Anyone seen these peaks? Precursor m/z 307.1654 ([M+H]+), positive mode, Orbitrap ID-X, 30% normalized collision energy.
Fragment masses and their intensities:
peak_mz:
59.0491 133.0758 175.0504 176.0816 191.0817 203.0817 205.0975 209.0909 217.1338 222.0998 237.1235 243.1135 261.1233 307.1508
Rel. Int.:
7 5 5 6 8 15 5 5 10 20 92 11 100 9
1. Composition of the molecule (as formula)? C16H22N2O4
2. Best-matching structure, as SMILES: CCOC(=O)Nc1ccc2c(c1)N(CC)C(=O)C(C)(C)CO2
